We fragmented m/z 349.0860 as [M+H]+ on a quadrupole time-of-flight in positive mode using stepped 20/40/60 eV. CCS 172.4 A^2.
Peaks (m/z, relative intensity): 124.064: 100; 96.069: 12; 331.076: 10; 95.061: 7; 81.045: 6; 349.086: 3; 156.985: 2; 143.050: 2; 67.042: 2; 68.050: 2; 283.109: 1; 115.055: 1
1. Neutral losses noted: H2O (water) to 331.076
2. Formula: C16H16N2O5S
3. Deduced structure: Cn1cccc(NS(=O)(=O)c2cc(C(=O)O)cc3c2CCC3)c1=O
